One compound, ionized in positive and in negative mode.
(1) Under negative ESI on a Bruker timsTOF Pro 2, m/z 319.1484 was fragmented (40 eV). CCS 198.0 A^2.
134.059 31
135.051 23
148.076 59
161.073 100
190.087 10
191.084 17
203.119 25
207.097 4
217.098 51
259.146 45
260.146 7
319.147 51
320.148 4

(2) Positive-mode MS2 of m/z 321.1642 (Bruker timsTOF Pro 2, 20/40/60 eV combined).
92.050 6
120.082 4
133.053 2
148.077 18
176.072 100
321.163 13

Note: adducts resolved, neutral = 320.1557 from 319.1484 as [M-H]-, 320.1569 from 321.1642 as [M+H]+.
Elemental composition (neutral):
C17H24N2O2S
Fragment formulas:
from the [M-H]- precursor, 259.146 C15H19N2O2-; 217.098 C12H13N2O2-; 203.119 C12H15N2O-; 161.073 C9H9N2O-; 148.076 C9H10NO-
Tentative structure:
CCC(=O)Nc1cccc(C(=O)N2CCSC(C(C)C)C2)c1
